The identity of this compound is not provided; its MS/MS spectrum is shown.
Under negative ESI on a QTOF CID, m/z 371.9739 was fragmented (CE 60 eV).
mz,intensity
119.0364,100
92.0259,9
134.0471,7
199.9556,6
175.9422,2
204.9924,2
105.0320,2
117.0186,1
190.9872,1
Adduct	[M-H]-
Formula	C12H9Cl2N5O3S
Name	2,5-dichloro-4-methoxy-N-{[1,2,4]triazolo[1,5-a]pyrimidin-2-yl}benzene-1-sulfonamide
Smiles	COc1cc(Cl)c(S(=O)(=O)Nc2nc3ncccn3n2)cc1Cl
